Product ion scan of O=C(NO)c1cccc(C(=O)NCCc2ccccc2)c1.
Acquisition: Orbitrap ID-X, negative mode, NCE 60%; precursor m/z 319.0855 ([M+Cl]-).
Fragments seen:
abundant: 41.9982 [CNO-] 57.9930 [CNO2-]
less abundant: 91.0549 [C7H7-] 92.0502 [C6H6N-] 108.0451 [C6H6NO-] 119.0373 120.0452 [C7H6NO-]
low abundance: 117.0455 [C7H5N2-] 135.0560 [C7H7N2O-]
